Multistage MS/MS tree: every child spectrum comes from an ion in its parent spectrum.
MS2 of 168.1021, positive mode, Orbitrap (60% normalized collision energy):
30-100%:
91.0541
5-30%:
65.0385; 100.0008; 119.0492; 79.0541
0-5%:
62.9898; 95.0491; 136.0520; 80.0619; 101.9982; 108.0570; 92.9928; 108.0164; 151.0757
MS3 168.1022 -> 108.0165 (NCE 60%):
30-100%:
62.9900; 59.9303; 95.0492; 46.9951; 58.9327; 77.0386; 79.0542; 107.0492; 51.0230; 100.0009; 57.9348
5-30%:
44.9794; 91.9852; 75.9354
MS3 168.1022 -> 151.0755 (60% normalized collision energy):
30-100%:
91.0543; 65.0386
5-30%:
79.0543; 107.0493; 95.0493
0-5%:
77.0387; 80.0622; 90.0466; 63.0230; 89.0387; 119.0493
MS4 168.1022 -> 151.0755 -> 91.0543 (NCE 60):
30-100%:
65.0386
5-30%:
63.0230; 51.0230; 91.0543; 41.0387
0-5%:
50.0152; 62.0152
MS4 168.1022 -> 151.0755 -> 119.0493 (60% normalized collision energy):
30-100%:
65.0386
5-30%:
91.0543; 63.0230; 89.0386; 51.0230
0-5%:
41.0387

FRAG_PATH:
C9H14NO2+ -(H3N)-> C9H11O2+ -(C2H4O2)-> C7H7+
C9H14NO2+ -(H3N)-> C9H11O2+ -(CH4O)-> C8H7O+
ADDUCT	[M+H]+
FORMULA	C9H13NO2
SMILES	COc1cc(CCN)ccc1O
NAME	4-(2-Aminoethyl)-2-methoxyphenol
